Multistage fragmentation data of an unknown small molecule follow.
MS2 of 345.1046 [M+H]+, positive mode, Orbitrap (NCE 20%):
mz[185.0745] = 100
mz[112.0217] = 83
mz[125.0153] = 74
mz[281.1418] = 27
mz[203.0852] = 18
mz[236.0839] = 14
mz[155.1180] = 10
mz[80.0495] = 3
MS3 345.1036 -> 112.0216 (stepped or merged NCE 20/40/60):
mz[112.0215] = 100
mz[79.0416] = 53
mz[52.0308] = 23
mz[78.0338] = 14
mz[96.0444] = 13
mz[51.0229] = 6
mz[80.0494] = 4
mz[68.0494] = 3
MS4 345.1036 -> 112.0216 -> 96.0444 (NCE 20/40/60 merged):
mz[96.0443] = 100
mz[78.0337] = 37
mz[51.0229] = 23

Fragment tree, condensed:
C15H22ClN2O3S+ -(C10H16ClNO3)-> C5H6NS+
Question: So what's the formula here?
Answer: C15H21ClN2O3S
Question: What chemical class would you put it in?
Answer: Piperidinecarboxylic acids and derivatives
Question: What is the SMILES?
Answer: CN(C)C(=O)C1CCN(S(=O)(=O)Cc2ccc(Cl)cc2)CC1
